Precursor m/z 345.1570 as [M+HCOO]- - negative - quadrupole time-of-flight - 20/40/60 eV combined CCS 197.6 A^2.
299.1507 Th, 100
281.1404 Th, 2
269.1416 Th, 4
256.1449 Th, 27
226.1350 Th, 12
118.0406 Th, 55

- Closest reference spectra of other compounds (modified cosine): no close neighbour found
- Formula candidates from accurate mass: C16H20N4O2 (+0.6 ppm), C16H28OS2 (+2.1 ppm), C9H25N4O5P (+8.5 ppm), C12H16N10 (+9.5 ppm); 27 CHNOPSFCl formulas within 10 ppm
- Molecular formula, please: C16H20N4O2
- Substructure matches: amide, nitrile, pyridine, piperidine
- Please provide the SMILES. N#Cc1cc(N2CCC(C3OCCC3C(N)=O)CC2)ccn1
- What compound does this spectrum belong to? (2R,3S)-2-[1-(2-cyanopyridin-4-yl)piperidin-4-yl]oxolane-3-carboxamide
